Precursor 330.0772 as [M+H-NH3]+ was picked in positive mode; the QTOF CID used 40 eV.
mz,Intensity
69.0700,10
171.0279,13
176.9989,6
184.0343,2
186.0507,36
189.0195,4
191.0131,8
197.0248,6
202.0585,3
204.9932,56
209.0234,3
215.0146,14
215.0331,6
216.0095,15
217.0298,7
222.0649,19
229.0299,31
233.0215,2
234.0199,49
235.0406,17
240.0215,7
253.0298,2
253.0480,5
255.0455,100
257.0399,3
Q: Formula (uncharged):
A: C15H17F3N2O2S
Q: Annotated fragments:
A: 255.0455 C13H10F3S+; 234.0199 C9H7F3NOS+; 229.0299 C11H8F3S+; 204.9932 C8H4F3OS+; 186.0507 C9H7F3N+
Q: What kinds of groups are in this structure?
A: amide; thioether; benzene ring; trifluoromethyl
Q: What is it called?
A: 2-{[2-(cyclopentylsulfanyl)-5-(trifluoromethyl)phenyl]formamido}acetamide
Q: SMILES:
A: FC(F)(F)c1ccc(SC2CCCC2)c(C(=O)NCC(N)=O)c1
